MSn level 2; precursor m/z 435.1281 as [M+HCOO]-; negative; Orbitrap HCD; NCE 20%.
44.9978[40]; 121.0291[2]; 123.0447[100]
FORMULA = C20H22O8
NP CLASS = Shikimates and Phenylpropanoids > Phenolic acids (C6-C1)
GROUPS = ester; alcohol; glycoside; benzene ring
SMILES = O=C(OCC1OC(Oc2ccccc2CO)C(O)C(O)C1O)c1ccccc1
NAME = Populin
